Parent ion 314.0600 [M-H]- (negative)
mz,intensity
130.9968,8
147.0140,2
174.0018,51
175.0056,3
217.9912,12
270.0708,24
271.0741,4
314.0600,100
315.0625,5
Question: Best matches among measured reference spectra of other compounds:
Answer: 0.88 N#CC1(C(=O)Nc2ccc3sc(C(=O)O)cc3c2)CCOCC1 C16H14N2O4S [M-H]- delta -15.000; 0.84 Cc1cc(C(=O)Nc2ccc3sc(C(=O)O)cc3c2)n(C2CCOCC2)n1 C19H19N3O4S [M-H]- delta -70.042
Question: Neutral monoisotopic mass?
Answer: 315.0678
Question: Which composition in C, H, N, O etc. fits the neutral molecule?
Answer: C15H13N3O3S
Question: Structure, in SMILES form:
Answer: Cc1cc(C(=O)Nc2ccc3sc(C(=O)O)cc3c2)n(C)n1
Question: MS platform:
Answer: Bruker timsTOF Pro 2
Question: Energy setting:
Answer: stepped 20/40/60 eV
Question: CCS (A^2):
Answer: 267.6
